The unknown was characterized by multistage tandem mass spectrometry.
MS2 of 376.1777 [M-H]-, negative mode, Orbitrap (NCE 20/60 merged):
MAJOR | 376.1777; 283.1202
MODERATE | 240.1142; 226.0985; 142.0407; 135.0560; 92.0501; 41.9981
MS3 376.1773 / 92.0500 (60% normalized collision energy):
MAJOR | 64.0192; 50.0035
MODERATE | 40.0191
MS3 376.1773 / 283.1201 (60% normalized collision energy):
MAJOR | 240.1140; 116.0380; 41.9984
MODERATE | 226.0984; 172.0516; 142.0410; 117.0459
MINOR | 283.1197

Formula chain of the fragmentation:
C21H22N5O2-, minus C15H16N4O2 gives C6H6N-
Give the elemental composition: C21H23N5O2
Q: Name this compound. 2-{[1-(1H-1,3-benzodiazole-5-carbonyl)piperidin-4-yl]methyl}-2H,3H,5H,6H,7H-cyclopenta[c]pyridazin-3-one
Annotated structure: O=C(c1ccc2nc[nH]c2c1)N1CCC(Cn2nc3c(cc2=O)CCC3)CC1
